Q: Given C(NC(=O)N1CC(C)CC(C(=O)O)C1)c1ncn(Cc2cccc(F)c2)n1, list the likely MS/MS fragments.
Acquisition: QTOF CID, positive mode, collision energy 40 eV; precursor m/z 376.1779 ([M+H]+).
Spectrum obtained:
m/e,height
81.071,0.05
83.030,0.02
98.097,0.60
109.045,1.00
126.092,0.29
142.087,0.33
144.102,0.34
190.078,0.56
207.105,0.04
233.084,0.18
CCS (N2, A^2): 189.4
